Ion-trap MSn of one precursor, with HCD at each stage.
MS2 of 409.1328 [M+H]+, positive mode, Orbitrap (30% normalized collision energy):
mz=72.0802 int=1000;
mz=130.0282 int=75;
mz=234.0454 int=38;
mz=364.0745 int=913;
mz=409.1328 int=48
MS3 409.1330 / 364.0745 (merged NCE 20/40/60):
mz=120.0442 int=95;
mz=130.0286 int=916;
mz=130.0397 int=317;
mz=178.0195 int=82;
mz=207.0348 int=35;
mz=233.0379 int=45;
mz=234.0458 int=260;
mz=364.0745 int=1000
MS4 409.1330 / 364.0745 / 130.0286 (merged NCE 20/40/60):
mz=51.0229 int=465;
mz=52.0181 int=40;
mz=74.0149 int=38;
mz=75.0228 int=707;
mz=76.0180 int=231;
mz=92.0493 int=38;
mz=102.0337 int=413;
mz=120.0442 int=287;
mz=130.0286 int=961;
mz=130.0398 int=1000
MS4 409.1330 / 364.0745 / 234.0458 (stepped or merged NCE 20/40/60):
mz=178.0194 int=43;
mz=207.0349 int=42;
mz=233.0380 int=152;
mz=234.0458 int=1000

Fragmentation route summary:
C21H21N4O3S+, minus C2H7N gives C19H14N3O3S+, minus C11H10N2O2S gives C8H4NO+
C21H21N4O3S+, minus C2H7N gives C19H14N3O3S+, minus C8H4NO gives C11H10N2O2S+
Determine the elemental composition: C21H20N4O3S
Inferred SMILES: CN(C)CCN(C(=O)c1ccc(C#N)cc1)c1nc2cc3c(cc2s1)OCCO3
